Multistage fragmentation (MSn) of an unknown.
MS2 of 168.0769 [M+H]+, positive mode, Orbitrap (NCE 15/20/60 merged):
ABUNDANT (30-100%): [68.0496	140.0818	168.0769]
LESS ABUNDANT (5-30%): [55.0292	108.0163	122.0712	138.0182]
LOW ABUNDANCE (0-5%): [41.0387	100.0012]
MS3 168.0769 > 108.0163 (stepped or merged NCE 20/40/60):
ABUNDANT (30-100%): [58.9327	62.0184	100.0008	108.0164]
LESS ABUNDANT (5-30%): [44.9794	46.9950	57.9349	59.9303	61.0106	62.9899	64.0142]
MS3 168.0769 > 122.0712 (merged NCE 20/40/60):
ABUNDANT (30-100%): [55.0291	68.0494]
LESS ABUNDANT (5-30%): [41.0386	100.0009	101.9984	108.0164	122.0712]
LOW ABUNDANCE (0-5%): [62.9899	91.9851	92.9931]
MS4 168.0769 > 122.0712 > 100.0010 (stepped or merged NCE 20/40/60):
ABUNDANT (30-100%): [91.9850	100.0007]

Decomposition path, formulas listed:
C7H10N3O2+ -(CH2O2)-> C6H8N3+
Formula: C7H9N3O2
Smiles: O=C(O)Cc1nc(C2CC2)n[nH]1
